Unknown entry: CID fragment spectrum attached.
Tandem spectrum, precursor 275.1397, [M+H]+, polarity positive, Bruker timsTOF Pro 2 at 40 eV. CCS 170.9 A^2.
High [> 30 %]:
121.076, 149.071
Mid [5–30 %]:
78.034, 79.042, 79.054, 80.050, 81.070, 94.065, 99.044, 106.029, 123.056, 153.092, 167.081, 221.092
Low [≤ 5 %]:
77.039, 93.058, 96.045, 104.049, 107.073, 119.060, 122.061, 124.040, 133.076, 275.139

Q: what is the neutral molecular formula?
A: C15H18N2O3
Q: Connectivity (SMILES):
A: O=C(NCCOC(=O)C1CC=CCC1)c1ccncc1
Q: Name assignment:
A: 2-[(pyridin-4-yl)formamido]ethyl cyclohex-3-ene-1-carboxylate
